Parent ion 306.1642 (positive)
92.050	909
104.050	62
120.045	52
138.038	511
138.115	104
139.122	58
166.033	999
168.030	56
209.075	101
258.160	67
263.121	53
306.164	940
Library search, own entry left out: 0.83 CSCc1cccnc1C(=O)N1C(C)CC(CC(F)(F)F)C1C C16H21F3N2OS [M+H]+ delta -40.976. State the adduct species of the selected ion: [M+H]+. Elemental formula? C16H23N3OS. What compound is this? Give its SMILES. CSCc1cccnc1C(=O)N1CCN2CCCCC2C1. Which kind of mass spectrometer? Bruker timsTOF Pro 2. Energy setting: stepped 20/40/60 eV. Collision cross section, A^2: 167.4.
